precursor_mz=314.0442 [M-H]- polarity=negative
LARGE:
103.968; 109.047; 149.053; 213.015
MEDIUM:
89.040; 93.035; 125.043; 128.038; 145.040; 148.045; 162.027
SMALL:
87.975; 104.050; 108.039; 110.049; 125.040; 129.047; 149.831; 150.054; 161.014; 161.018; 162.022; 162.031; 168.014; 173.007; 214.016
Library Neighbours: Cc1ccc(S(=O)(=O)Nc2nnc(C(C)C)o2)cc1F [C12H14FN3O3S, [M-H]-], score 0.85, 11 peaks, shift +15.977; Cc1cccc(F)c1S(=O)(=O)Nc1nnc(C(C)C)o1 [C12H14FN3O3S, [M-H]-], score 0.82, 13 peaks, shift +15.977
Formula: C12H14FN3O2S2
Precursor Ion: C12H13FN3O2S2-
Fragments: 168.014 C7H6NO2S-, 109.047 C7H6F-, 89.040 C7H5-
Smiles: Cc1ccc(S(=O)(=O)Nc2nnc(C(C)C)s2)c(F)c1
Instrument: Bruker timsTOF Pro 2
Collision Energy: 60 eV
Ccs: 171.4
